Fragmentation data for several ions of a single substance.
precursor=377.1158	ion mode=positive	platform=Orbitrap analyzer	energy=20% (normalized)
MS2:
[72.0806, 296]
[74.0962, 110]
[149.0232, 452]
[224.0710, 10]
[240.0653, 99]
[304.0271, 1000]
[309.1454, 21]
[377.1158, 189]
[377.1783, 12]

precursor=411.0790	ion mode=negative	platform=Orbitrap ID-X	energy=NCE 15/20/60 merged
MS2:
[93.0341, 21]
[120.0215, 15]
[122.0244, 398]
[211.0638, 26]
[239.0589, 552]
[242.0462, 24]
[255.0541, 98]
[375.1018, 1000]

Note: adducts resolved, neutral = 376.1085 from 377.1158 as [M+H]+; 376.1096 from 411.0790 as [M+Cl]-.
{"formula": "C18H20N2O5S", "fragments": "from the [M+H]+ precursor, 304.0271 C14H10NO5S+; 240.0653 C14H10NO3+; 149.0232 C8H5O3+; 74.0962 C4H12N+; 72.0806 C4H10N+", "smiles": "CCN(CC)S(=O)(=O)c1ccc(NC(=O)c2ccc3c(c2)OCO3)cc1"}
